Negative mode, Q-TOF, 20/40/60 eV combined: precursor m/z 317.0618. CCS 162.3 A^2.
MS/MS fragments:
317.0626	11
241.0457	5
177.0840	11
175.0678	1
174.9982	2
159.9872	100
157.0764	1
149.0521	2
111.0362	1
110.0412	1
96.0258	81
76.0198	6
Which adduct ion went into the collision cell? [M-H]-. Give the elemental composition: C12H15FN2O5S. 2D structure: O(C)CC1(C(=O)O)CCCN1S(=O)(=O)c1cncc(F)c1.
